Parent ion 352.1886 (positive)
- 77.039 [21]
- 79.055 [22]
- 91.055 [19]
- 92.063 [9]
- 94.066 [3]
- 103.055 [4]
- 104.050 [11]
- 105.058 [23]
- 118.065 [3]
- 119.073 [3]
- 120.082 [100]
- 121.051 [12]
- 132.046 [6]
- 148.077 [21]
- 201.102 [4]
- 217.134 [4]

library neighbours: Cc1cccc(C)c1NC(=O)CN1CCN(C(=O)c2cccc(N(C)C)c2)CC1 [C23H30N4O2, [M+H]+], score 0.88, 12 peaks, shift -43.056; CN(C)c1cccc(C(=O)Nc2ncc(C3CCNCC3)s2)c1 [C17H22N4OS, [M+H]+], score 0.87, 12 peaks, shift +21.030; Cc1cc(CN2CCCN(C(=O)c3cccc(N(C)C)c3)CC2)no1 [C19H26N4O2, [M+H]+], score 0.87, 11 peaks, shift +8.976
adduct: [M+H]+
formula: C18H21N7O
fragments: 120.082 C8H10N+; 105.058 C7H7N+; 79.055 C6H7+
smiles: C1CN(C(=O)c2cccc(N(C)C)c2)CCN1c1ccc2nncn2n1
instrument: Bruker timsTOF Pro 2
collision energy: 60 eV
ccs: 171.8
